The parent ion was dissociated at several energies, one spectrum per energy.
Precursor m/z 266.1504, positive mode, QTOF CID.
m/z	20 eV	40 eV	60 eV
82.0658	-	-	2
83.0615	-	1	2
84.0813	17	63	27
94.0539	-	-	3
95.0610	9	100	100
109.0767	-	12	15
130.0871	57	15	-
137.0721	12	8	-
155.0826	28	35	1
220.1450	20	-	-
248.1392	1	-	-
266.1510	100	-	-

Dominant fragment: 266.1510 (C13H20N3O3+) at low energy, 95.0610 (C5H7N2+) at high energy.
- Which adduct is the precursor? [M+H]+
- Empirical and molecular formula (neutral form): C13H19N3O3
- Name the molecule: (2R)-1-[3-(1-methyl-1H-pyrazol-5-yl)propanoyl]piperidine-2-carboxylic acid
- SMILES: Cn1nccc1CCC(=O)N1CCCCC1C(=O)O
